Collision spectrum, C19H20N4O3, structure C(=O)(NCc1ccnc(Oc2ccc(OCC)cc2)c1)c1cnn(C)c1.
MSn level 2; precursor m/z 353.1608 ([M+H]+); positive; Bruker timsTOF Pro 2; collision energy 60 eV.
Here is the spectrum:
Product m/z = 82.0288 94.0415 107.0605 109.0398 144.0806 170.0607 171.0678 172.0760 188.0707 199.0630 200.0701 215.0841
Relative = 2.8 7.5 6.3 100.0 2.8 2.5 2.8 5.5 2.5 2.8 3.0 4.3
annotation = - [C4H4N3+] [C6H7N2+] [C5H5N2O+] [C10H10N+] [C11H8NO+] [C9H7N4+] [C11H10NO+] [C11H10NO2+] [C10H7N4O+] [C12H10NO2+] -
Collision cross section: 188.7
